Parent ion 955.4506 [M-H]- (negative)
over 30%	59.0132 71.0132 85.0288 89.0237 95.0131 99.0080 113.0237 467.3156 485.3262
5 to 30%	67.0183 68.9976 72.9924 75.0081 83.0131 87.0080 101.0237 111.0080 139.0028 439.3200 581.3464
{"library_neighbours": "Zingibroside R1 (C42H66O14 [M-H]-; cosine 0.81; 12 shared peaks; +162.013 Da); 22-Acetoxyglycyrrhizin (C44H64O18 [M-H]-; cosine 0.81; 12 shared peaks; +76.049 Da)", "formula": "C47H72O20", "smiles": "CC1(C)CCC2(C(=O)OC3OC(CO)C(O)C(O)C3O)CCC3(C)C(=CCC4C5(C)CC(O)C(OC6OC(C(=O)O)C(O)C(OC7OCC(O)C(O)C7O)C6O)C(C)(C=O)C5CCC43C)C2C1", "name": "Celosin H", "instrument": "Orbitrap ID-X", "collision_energy": "NCE 60%"}
